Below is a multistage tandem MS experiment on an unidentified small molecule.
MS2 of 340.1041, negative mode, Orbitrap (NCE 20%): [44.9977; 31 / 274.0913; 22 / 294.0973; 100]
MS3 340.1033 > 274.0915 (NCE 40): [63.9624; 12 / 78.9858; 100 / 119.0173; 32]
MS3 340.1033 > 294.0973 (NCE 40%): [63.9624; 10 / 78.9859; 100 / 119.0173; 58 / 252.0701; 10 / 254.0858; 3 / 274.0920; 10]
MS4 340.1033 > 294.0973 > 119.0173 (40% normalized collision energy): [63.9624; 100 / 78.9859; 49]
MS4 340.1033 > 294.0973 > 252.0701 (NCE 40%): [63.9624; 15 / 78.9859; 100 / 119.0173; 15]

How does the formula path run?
C13H20F2NO5S- -(CH3FO2)-> C12H17FNO3S-
C13H20F2NO5S- -(CH2O2)-> C12H18F2NO3S- -(C8H11F2NO)-> C4H7O2S-
C13H20F2NO5S- -(CH2O2)-> C12H18F2NO3S- -(F2H4)-> C12H14NO3S-
{"adduct": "[M+HCOO]-", "formula": "C12H19F2NO3S", "smiles": "CS(=O)(=O)C1(CNC(=O)C2CCCC(F)(F)C2)CC1"}
